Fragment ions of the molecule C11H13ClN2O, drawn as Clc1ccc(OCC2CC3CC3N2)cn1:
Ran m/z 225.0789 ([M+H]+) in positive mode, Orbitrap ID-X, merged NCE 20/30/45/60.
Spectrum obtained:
# S, > 30 %
96.081 [C6H10N+] / 225.079 [C11H14ClN2O+]
# M, 5–30 %
42.034 [C2H4N+] / 56.049 [C3H6N+] / 67.054 [C5H7+] / 68.049 [C4H6N+] / 79.054 [C6H7+] / 81.057 [C5H7N+] / 94.065 [C6H8N+] / 95.049 [C6H7O+] / 130.005 [C5H5ClNO+]
